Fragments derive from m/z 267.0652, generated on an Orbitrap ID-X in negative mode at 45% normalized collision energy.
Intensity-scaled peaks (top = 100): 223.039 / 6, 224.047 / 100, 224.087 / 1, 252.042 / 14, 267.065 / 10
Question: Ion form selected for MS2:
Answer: [M-H]-
Question: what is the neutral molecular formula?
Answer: C16H12O4
Question: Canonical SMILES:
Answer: COc1c(C)c(O)cc2c1C(=O)c1ccccc1C2=O
Question: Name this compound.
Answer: Rubiadin 1-methyl ether
